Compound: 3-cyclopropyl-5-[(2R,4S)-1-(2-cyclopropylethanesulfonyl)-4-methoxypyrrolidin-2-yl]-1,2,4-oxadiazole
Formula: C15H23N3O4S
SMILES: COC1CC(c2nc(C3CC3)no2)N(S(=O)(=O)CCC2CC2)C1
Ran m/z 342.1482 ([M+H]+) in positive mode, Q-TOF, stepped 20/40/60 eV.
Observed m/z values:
M/Z       INTENSITY Ion
68.051    4         C4H6N+
100.077   18        C5H10NO+
136.113   4
168.139   17
200.075   3         C9H14NO2S+
232.101   100       C10H18NO3S+
342.149   7         C15H24N3O4S+
